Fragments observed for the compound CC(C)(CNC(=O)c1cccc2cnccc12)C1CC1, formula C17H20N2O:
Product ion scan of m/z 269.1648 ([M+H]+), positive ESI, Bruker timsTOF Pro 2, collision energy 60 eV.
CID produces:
173.0709|2% (C10H9N2O+), 129.0577|100% (C9H7N+), 128.0499|9% (C9H6N+), 103.0540|5%, 102.0465|8%
CCS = 171.7
